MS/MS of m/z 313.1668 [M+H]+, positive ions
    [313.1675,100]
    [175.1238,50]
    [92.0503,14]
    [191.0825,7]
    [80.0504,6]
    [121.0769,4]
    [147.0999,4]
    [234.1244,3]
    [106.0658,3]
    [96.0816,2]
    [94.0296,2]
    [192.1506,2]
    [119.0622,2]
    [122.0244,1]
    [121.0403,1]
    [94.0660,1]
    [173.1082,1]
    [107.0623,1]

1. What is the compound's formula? C17H20N4O2
2. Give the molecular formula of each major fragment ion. 234.1244 C12H16N3O2+, 191.0825 C10H11N2O2+, 175.1238 C11H15N2+, 121.0769 C7H9N2+, 92.0503 C6H6N+, 80.0504 C5H6N+
3. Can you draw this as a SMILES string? O=C(NC1CCN(Cc2ccncc2)CC1)c1ncccc1O
4. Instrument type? Bruker timsTOF Pro 2
5. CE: 20/40/60 eV combined
6. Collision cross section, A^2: 173.8
